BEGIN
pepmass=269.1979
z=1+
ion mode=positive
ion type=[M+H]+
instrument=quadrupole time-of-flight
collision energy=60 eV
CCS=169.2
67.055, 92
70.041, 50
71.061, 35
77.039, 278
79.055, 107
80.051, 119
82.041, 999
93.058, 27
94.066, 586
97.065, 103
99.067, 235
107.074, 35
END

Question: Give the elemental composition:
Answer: C13H24N4O2
Question: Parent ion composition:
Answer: C13H25N4O2+
Question: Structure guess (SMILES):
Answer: CC(C)(C)n1cc(CNC2(CO)CCOCC2)nn1
